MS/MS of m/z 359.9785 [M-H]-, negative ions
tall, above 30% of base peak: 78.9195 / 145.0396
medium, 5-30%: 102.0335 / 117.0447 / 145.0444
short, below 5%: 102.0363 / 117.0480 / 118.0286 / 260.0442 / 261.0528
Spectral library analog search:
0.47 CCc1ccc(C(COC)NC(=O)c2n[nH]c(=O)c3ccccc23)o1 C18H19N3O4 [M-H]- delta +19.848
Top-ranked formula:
C15H9BrFN3O2
Major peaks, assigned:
260.0442 C15H6N3O2-; 145.0396 C8H5N2O-; 117.0447 C7H5N2-; 78.9195 Br-
Which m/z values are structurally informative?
78.9195 = bromide
Assigned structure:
O=C(Nc1ccc(Br)cc1F)c1n[nH]c(=O)c2ccccc12
Which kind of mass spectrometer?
Bruker timsTOF Pro 2
CE:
60 eV
CCS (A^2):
172.3
